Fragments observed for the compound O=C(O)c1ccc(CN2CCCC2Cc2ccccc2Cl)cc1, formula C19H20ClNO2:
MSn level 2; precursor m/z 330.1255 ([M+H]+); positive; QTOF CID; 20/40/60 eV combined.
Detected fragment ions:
[330.126, 999] C19H21ClNO2+, [194.074, 127] C11H13ClN+, [175.075, 23] C11H11O2+, [164.071, 20] C9H10NO2+, [151.032, 58] C9H8Cl+, [135.045, 900] C8H7O2+, [125.016, 90] C7H6Cl+, [116.062, 35] C9H8+, [115.055, 36] C9H7+, [107.050, 811] C7H7O+, [79.054, 32] C6H7+, [77.039, 114] C6H5+, [70.065, 33] C4H8N+
CCS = 172.4
